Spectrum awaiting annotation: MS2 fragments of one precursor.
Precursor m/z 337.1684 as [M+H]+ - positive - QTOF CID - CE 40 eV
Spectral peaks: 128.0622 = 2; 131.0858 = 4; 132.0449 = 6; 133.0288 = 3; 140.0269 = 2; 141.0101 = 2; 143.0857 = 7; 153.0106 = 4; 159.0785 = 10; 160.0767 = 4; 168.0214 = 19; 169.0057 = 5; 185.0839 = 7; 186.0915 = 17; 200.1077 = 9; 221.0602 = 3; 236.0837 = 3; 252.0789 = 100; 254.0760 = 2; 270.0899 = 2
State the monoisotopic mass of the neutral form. 336.1605. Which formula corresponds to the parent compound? C18H25ClN2O2. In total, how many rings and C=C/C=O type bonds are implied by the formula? 7. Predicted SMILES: C=C(C)CN(C)C(=O)c1cc(CNC(=O)C(C)(C)C)ccc1Cl.
